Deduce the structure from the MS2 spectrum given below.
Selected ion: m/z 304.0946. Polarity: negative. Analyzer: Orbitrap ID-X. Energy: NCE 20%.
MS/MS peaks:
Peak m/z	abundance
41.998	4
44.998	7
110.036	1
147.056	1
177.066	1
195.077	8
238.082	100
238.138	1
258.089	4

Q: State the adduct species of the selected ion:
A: [M+HCOO]-
Q: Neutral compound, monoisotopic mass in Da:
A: 259.0968
Q: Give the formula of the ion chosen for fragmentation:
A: C11H15FN3O6-
Q: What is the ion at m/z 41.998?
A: CNO-
Q: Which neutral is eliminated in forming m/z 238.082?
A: CH3FO2
Q: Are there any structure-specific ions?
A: 41.998 = cyanate
Q: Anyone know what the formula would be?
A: C10H14FN3O4
Q: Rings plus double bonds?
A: 5
Q: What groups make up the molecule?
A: alcohol; pyrimidine
Q: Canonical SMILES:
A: CC1(F)C(O)C(CO)OC1n1ccc(N)nc1=O
